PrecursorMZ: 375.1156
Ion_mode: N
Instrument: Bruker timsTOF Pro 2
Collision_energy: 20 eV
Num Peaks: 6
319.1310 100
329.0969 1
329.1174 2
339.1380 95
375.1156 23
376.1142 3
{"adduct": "[M+Cl]-", "neutral_mass": "340.1448", "candidate_formulas": "C14H18F2N6O2 (+0.8 ppm), C17H17FN6O (+4.1 ppm), C20H16N6 (+7.5 ppm), C9H16F4N10 (-9.9 ppm); 58 CHNOPSFCl formulas within 10 ppm", "formula": "C17H17FN6O", "precursor_ion": "C17H17ClFN6O-", "fragments": "339.1380 C17H16FN6O-; 319.1310 C17H15N6O-", "neutral_losses": "ClH (hydrogen chloride) to 339.1380", "smiles": "O=C(NCC1CC(F)CN1c1cccnn1)c1ccc2nccn2c1"}
